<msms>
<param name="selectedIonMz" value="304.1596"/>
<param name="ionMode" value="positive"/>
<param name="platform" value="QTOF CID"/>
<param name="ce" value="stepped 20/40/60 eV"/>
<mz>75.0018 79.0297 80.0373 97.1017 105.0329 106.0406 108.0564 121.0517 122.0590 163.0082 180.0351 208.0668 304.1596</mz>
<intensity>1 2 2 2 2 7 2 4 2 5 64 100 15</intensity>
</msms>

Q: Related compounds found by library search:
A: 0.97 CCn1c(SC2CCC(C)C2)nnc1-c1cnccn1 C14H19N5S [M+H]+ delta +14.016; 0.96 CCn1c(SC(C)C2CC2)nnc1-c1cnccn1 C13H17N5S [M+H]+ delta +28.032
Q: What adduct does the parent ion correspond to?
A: [M+H]+
Q: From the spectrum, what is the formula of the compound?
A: C15H21N5S
Q: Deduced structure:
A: CCn1c(SC2CCC(C)(C)C2)nnc1-c1cnccn1
